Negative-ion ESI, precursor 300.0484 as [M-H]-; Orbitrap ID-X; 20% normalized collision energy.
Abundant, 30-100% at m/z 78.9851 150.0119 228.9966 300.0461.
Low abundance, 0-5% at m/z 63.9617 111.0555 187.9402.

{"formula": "C11H15N3O3S2", "rdbe": "6", "smiles": "CS(=O)(=O)Nc1cc(-c2nnc(C(C)C)o2)sc1C", "name": "N-{2-METHYL-5-[5-(PROPAN-2-YL)-1,3,4-OXADIAZOL-2-YL]THIOPHEN-3-YL}METHANESULFONAMIDE"}
